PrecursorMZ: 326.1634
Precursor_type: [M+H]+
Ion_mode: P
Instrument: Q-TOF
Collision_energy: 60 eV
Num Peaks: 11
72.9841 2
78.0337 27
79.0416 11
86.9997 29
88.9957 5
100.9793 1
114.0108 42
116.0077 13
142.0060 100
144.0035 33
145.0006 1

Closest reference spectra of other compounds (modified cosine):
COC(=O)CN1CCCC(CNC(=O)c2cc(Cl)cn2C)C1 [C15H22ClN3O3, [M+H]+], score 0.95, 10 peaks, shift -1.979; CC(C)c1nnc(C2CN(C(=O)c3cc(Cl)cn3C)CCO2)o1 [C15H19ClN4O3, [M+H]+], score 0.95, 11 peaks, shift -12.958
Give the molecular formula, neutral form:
C16H24ClN3O2
Q: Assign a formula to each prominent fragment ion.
142.0060 C6H5ClNO+; 114.0108 C5H5ClN+; 78.0337 C5H4N+
Q: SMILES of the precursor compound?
Cn1cc(Cl)cc1C(=O)N1CCN(C(=O)CC(C)(C)C)CC1
